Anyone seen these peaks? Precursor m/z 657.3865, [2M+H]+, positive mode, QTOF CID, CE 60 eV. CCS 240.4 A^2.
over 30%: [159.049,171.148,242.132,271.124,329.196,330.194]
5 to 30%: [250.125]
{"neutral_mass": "328.1899", "formula": "C18H24N4O2", "fragments": "329.196 C18H25N4O2+, 171.148 C9H19N2O+", "smiles": "CCCNC(=O)C1CCCN(C(=O)Cc2ccc3cn[nH]c3c2)C1"}
